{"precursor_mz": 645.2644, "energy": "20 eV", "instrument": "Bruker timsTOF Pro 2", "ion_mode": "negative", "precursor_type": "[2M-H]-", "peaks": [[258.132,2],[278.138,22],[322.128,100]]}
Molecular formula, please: C14H20F3NO4. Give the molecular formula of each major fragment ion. 322.128 C14H19F3NO4-; 278.138 C13H19F3NO2-. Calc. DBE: 4. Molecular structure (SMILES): CC1OC(C)C(C(=O)N2CCC(C(=O)O)(C(F)(F)F)C2)C1C.
